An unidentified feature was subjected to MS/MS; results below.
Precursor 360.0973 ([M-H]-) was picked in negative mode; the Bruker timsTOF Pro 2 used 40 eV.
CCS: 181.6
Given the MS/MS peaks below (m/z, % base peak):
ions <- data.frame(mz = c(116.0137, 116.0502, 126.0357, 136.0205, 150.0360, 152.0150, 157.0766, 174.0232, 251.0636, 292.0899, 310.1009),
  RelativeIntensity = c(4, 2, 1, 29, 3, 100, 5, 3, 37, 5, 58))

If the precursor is [M-H]-, then M = 360.0973 + 1.0073 = 361.1046 Da.
formula_candidates=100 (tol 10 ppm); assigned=C18H14F3N3O2; error=+2.1 ppm; rdbe=12
Explained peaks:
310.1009 C17H13FN3O2-, loss of CF2
251.0636 C12H9F2N2O2-, loss of C6H4FN
157.0766 C10H9N2-, loss of C8H4F3NO2
152.0150 C7H3FNO2-, loss of C11H10F2N2
136.0205 C7H3FNO-, loss of C11H10F2N2O
116.0137 C7H2NO-, loss of C11H11F3N2O
Structure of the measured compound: N-[2-(difluoromethoxy)-4-fluorophenyl]-3-methyl-1-phenyl-1H-pyrazole-4-carboxamide, C18H14F3N3O2, Cc1nn(-c2ccccc2)cc1C(=O)Nc1ccc(F)cc1OC(F)F.
